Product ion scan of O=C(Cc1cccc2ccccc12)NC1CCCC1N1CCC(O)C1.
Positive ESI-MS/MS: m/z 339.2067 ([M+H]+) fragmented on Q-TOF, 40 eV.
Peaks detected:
67.055[33] [C5H7+]; 84.081[424] [C5H10N+]; 141.070[999] [C11H9+]; 154.123[55] [C9H16NO+]; 186.092[175] [C12H12NO+]; 252.139[248] [C17H18NO+]
CCS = 183.5
